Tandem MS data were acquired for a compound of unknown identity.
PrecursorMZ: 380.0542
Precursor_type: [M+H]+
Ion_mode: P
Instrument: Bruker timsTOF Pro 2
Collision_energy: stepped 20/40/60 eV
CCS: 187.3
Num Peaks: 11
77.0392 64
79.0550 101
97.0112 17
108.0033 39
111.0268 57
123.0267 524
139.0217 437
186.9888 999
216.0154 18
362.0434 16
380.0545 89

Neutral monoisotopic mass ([M+H]+): 380.0542 - 1.0073 = 379.0469 Da
Of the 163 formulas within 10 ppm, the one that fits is C16H14FN3O3S2 (+2.3 ppm, RDBE 11).
Candidate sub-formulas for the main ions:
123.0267 C7H7S+, loss of C9H8FN3O3S
111.0268 C6H7S+, loss of C10H8FN3O3S
Taken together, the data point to CSc1ccc(S(=O)(=O)NCc2noc(-c3cccc(F)c3)n2)cc1 (C16H14FN3O3S2).
